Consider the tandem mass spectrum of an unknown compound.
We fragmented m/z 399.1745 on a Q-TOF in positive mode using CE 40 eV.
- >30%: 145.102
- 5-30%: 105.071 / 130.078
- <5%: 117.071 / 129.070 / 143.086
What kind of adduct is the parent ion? [M+H]+
Monoisotopic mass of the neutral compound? 398.1664
Which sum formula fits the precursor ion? C22H27N2O3S+
For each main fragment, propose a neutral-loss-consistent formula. 145.102 C11H13+; 143.086 C11H11+; 130.078 C10H10+; 117.071 C9H9+; 105.071 C8H9+
Looking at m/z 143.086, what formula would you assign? C11H11+
What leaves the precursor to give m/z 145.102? C11H14N2O3S
Which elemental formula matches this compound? C22H26N2O3S
What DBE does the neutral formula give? 11
Notes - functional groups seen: amide; aniline nitrogen; sulfonamide; benzene ring
What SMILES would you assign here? Cc1cc(C)cc(C2(C(=O)N3CCN(S(C)(=O)=O)c4ccccc4C3)CC2)c1
